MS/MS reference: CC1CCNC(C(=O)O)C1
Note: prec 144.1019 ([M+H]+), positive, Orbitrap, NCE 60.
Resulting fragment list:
ProductMz | 42.0337 | 56.0492 | 69.0695 | 98.0961
INTENSITY | 6 | 100 | 4 | 39
